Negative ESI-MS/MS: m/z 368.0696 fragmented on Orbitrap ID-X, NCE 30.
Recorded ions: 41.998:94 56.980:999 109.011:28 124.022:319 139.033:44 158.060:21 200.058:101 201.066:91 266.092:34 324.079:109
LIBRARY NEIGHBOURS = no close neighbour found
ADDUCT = [M-H]-
NEUTRAL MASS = 369.0783
FORMULA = C18H15N3O4S
NEUTRAL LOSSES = CO2 (carbon dioxide) to 324.079
SMILES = c1(C(C)=NNC(=O)c2c(-c3ccccc3)noc2C)ccc(C(=O)O)s1
